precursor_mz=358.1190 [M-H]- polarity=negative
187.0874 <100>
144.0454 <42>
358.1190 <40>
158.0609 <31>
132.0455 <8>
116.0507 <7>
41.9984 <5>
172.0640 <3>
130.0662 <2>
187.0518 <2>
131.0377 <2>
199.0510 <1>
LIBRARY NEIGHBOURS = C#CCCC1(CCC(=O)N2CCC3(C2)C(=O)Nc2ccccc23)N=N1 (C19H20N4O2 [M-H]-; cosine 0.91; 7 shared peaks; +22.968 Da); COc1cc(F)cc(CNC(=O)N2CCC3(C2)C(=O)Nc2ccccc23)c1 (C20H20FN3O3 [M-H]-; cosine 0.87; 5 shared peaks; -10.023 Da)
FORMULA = C21H17N3O3
SMILES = O=C(c1c[nH]c(=O)c2ccccc12)N1CCC2(C1)C(=O)Nc1ccccc12
INSTRUMENT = Orbitrap ID-X, MSn scans merged into one pseudo-MS2
COLLISION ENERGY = NCE 20/40/45/60 merged
